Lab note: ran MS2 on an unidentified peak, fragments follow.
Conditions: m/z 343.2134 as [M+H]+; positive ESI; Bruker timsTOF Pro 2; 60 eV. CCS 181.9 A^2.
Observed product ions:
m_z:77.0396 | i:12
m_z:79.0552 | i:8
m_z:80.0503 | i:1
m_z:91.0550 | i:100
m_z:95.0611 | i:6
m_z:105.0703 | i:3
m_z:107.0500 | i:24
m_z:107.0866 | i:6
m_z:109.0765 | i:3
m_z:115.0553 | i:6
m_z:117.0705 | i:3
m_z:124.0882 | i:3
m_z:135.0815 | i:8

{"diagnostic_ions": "91.0550 = benzyl/tropylium, 77.0396 = phenyl", "formula": "C19H26N4O2", "rdbe": "9", "groups": "amide; secondary amine; benzene ring; pyrrolidine; pyrazole", "smiles": "CCOc1ccccc1CN(C)C(=O)C1CNCC1c1cnn(C)c1", "name": "(3R,4S)-N-[(2-ethoxyphenyl)methyl]-N-methyl-4-(1-methyl-1H-pyrazol-4-yl)pyrrolidine-3-carboxamide"}
